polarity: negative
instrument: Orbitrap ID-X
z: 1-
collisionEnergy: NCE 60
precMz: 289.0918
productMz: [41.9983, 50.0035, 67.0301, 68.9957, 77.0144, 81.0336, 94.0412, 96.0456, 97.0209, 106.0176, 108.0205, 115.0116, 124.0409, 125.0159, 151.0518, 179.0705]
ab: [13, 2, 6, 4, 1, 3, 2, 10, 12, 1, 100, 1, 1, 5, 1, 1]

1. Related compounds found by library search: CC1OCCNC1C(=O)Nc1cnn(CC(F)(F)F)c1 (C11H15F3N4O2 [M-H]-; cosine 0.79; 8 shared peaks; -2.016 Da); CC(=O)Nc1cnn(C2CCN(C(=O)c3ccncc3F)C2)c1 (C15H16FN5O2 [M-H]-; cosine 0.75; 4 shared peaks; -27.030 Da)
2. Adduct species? [M-H]-
3. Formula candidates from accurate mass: C11H13F3N4O2 (+0.1 ppm), C11H21F3OS2 (+1.7 ppm), C10H20F2O5S (-3.0 ppm), C14H15FN4S (-3.7 ppm), C15H21Cl2F (-4.7 ppm); 20 CHNOPSFCl formulas within 5 ppm
4. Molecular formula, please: C11H13F3N4O2
5. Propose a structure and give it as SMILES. O=C1CCCC(C(=O)Nc2cnn(CC(F)(F)F)c2)N1
